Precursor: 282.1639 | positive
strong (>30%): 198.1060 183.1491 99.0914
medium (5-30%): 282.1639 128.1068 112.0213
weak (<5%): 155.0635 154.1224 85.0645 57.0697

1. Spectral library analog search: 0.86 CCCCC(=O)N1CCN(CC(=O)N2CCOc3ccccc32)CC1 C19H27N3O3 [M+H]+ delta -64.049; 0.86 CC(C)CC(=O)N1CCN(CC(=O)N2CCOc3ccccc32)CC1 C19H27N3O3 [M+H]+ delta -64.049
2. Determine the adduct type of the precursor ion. [M+H]+
3. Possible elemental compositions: C14H23N3OS (+1.6 ppm), C9H18F3N7 (-3.4 ppm), C12H25FNO3P (+3.6 ppm), C12H28NO2PS (-4.3 ppm); 8 CHNOPSFCl formulas within 5 ppm
4. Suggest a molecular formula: C14H23N3OS
5. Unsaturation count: 5
6. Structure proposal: CCCCC(=O)N1CCN(Cc2nc(C)cs2)CC1
7. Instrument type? Orbitrap ID-X
8. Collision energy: NCE 30%
